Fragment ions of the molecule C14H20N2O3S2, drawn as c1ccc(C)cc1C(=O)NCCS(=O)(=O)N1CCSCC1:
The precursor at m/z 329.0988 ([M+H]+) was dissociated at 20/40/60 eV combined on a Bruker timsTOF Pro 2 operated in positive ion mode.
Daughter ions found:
+++ [above 30% of base peak]	91.055 [C7H7+] 104.053 [C4H10NS+] 119.049 [C8H7O+] 226.054 [C10H12NO3S+]
++ [5-30%]	162.093 [C10H12NO+]
+ [below 5%]	65.039 227.051 228.046
